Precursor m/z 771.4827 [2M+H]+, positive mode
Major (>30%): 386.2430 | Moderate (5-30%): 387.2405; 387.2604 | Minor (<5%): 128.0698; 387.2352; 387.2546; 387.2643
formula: C22H31N3O3
precursor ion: C44H63N6O6+
fragments: 386.2430 C22H32N3O3+; 128.0698 C6H10NO2+
groups: amide, alcohol, tertiary amine, benzene ring, piperidine, pyrrolidine
smiles: CC(=O)N1CC(O)CC1C(=O)N1CCC2(CCN(Cc3ccccc3)CC2)C1
instrument: Bruker timsTOF Pro 2
collision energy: 40 eV
